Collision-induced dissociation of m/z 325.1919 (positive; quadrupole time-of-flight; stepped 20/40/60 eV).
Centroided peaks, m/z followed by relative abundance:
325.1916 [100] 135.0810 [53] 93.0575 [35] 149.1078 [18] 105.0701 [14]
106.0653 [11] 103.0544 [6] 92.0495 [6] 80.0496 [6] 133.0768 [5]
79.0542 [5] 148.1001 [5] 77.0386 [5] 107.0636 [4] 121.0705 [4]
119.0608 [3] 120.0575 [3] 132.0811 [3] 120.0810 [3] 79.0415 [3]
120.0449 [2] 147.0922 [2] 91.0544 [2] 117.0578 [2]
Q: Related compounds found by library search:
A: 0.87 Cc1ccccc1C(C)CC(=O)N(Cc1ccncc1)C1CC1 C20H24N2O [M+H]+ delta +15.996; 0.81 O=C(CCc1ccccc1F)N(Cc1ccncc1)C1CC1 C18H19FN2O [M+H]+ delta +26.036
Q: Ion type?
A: [M+H]+
Q: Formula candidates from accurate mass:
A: C20H24N2O2 (+2.6 ppm), C15H22F2N6 (-8.6 ppm), C14H29ClN2O4 (+9.4 ppm); 28 CHNOPSFCl formulas within 10 ppm
Q: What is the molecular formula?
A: C20H24N2O2
Q: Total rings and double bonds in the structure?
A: 10
Q: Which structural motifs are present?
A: amide; methoxy; benzene ring; pyridine
Q: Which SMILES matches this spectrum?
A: COc1ccc(C(C)CC(=O)N(Cc2ccncc2)C2CC2)cc1
Q: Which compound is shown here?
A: N-cyclopropyl-3-(4-methoxyphenyl)-N-[(pyridin-4-yl)methyl]butanamide
